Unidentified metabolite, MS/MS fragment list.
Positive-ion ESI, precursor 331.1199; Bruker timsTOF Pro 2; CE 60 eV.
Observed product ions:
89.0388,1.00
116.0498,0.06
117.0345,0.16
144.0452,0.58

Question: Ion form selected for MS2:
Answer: [M+H]+
Question: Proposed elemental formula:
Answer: C19H14N4O2
Question: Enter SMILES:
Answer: c1cccc2cc(C(=O)Nc3cccc(-c4ccn[nH]4)c3)[nH]c(=O)c12
